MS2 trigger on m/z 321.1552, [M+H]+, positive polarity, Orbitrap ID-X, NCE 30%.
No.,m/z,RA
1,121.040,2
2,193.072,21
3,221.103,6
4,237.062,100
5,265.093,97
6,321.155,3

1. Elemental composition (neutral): C15H20N4O4
2. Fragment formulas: 265.093 C11H13N4O4+; 237.062 C9H9N4O4+; 193.072 C8H9N4O2+
3. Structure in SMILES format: CC(C)(C)OC(=O)NCc1nc(-c2ccc(OCC)nc2)no1
